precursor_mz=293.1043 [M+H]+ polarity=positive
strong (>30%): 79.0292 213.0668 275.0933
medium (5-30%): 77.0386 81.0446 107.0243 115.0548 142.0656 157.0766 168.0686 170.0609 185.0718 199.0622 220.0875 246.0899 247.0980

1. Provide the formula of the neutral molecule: C16H12N4O2
2. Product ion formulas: 275.0933 C16H11N4O+, 247.0980 C15H11N4+, 213.0668 C12H9N2O2+, 157.0766 C10H9N2+, 79.0292 C4H3N2+
3. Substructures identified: amide, benzene ring, pyridine
4. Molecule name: N-(2-phenoxypyridin-3-yl)pyrazine-2-carboxamide
5. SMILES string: O=C(Nc1cccnc1Oc1ccccc1)c1cnccn1
6. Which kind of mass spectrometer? Bruker timsTOF Pro 2
7. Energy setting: 40 eV
8. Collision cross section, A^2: 169.0
